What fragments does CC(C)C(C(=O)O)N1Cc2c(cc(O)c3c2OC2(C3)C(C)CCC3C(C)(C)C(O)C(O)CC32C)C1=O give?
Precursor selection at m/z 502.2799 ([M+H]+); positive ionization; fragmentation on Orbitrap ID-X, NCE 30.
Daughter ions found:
abundant, > 30 %: [95.049 [C6H7O+]; 113.060 [C6H9O2+]; 231.139 [C15H19O2+]; 278.103 [C14H16NO5+]; 438.265 [C27H36NO4+]; 456.275 [C27H38NO5+]]
less abundant, 5–30 %: [67.054 [C5H7+]; 97.028 [C5H5O2+]; 105.070 [C8H9+]; 185.133 [C14H17+]; 187.112 [C13H15O+]; 193.123 [C12H17O2+]; 195.117 [C15H15+]; 203.143 [C14H19O+]; 213.128 [C15H17O+]; 249.149; 330.134 [C18H20NO5+]; 343.191 [C21H27O4+]; 484.270 [C28H38NO6+]; 502.281 [C28H40NO7+]]
